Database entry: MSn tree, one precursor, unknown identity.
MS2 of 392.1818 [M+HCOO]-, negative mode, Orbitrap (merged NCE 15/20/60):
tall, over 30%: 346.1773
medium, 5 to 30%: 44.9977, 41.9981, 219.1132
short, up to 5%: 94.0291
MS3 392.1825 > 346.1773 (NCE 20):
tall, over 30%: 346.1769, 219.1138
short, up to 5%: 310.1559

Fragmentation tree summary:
C19H26N3O6- -(CH2O2)-> C18H24N3O4-
1. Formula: C18H25N3O4
2. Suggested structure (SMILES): NC(=O)C1(O)CCN(C(=O)c2ccnc(OC3CCCCC3)c2)CC1
